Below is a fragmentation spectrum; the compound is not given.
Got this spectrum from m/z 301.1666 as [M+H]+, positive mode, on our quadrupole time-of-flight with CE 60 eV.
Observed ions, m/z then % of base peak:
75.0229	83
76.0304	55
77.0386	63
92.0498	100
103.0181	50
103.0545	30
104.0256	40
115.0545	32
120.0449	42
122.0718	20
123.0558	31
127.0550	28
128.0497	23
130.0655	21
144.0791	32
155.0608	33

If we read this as [M+H]+, the neutral should be 301.1666 - 1.0073 = 300.1593 Da.
25 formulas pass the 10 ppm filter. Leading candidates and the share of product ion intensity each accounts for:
C13H21FN4O3 -1.5 ppm, 73%
C16H20N4O2 +2.3 ppm, 95%
C14H25N2O3P -3.2 ppm, 70%
C11H21ClN8 +5.2 ppm, 75%
C9H17FN10O +7.5 ppm, 92%
Preferred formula C16H20N4O2 -- +2.3 ppm, RDBE 9, strongest fragment support.
Assign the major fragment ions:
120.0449 C7H6NO+, loss of C9H15N3O
104.0256 C5H2N3+, loss of C11H19NO2
103.0181 C7H3O+, loss of C9H18N4O
92.0498 C6H6N+, loss of C10H15N3O2
77.0386 C6H5+, loss of C10H16N4O2; phenyl
76.0304 C6H4+, loss of C10H17N4O2
75.0229 C6H3+, loss of C10H18N4O2
Suggested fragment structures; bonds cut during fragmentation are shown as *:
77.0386 *c1cccc(*)c1
76.0304 *c1cccc(*)c1
75.0229 *c1cccc(*)c1
Conclusion: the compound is CCCNC(=O)c1cccc(C(=O)Nc2c(C)n[nH]c2C)c1, formula C16H20N4O2.
